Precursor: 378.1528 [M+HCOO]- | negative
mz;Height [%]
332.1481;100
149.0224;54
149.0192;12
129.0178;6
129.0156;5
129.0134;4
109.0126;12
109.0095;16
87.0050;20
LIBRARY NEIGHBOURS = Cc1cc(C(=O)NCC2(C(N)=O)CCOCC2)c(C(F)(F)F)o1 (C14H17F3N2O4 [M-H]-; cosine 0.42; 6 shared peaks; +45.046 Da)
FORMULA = C16H22F3NO3
FRAGMENTS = 332.1481 C16H21F3NO3-; 149.0224 C6H4F3O-; 129.0156 C6H3F2O-; 109.0095 C6H2FO-
NAME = N-(2,2-diethyl-3-methoxycyclobutyl)-5-methyl-2-(trifluoromethyl)furan-3-carboxamide
SMILES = CCC1(CC)C(NC(=O)c2cc(C)oc2C(F)(F)F)CC1OC
INSTRUMENT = Bruker timsTOF Pro 2
COLLISION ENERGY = stepped 20/40/60 eV
CCS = 187.2
